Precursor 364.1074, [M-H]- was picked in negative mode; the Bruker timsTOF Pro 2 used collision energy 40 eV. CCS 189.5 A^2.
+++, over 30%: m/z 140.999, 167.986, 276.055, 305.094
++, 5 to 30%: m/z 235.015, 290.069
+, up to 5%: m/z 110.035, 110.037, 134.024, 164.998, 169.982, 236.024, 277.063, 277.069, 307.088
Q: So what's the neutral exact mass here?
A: 365.1142
Q: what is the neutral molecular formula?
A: C17H20ClN3O4
Q: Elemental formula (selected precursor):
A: C17H19ClN3O4-
Q: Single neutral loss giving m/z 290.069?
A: C3H6O2
Q: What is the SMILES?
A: CCC(CC)n1nccc1C(=O)Nc1ccc(OCC(=O)O)c(Cl)c1
